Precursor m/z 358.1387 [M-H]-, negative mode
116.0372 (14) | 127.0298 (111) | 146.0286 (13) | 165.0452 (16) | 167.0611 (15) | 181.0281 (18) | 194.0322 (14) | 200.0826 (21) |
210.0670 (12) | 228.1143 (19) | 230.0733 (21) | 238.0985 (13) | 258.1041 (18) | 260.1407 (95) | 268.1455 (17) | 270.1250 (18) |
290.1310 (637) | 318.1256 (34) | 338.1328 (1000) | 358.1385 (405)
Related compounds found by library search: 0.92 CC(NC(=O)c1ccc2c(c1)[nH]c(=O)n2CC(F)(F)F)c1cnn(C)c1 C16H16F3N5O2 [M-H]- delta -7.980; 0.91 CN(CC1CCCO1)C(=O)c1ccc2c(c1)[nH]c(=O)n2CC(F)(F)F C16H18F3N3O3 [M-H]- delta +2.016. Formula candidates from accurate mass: C16H20F3N3O3 (+0.8 ppm), C13H27ClFN3O3S (+3.9 ppm), C13H21N5O7 (+5.2 ppm), C14H19F6N3O (+7.6 ppm); 71 CHNOPSFCl formulas within 10 ppm. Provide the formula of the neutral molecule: C16H20F3N3O3. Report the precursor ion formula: C16H19F3N3O3-. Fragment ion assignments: 338.1328 C16H18F2N3O3-; 318.1256 C16H17FN3O3-; 290.1310 C15H17FN3O2-; 260.1407 C14H18N3O2-; 127.0298 C8H3N2-. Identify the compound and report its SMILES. N(CC)(CC(C)OC)C(=O)c1ccc2c(c1)[nH]c(=O)n2CC(F)(F)F. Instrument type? Bruker timsTOF Pro 2. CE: stepped 20/40/60 eV. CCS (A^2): 182.8.
